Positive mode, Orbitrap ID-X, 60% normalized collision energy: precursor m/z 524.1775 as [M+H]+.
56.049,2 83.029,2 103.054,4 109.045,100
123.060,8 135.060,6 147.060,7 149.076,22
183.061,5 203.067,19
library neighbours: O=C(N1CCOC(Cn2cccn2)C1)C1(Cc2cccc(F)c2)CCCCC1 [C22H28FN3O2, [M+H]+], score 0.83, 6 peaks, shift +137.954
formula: C28H27ClF5NO
fragments: 203.067 C13H9F2+; 149.076 C10H10F+; 147.060 C10H8F+; 123.060 C8H8F+; 109.045 C7H6F+
rdbe: 13
name: Penfluridol
smiles: C(CCCN1CCC(O)(c2ccc(Cl)c(C(F)(F)F)c2)CC1)(c1ccc(F)cc1)c1ccc(F)cc1
